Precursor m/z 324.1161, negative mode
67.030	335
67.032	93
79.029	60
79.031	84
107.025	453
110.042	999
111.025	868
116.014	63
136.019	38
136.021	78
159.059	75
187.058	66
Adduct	[M-H]-
Neutral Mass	325.1227
Candidate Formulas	C18H16FN3O2 (+2.2 ppm), C8H17F2N9OS (-3.4 ppm), C10H21ClFN7S (-5.5 ppm), C15H20FN3O2S (-8.1 ppm), C15H17F6N (-9.7 ppm); 46 CHNOPSFCl formulas within 10 ppm
Formula	C18H16FN3O2
Fragments	187.058 C12H8FO-; 111.025 C6H4FO-; 107.025 C5H3N2O-; 79.029 C4H3N2-; 67.030 C3H3N2-
Smiles	O=C(Cn1ccnc1)NCc1ccccc1Oc1ccccc1F
Instrument	Bruker timsTOF Pro 2
Collision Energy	60 eV
Ccs	178.6
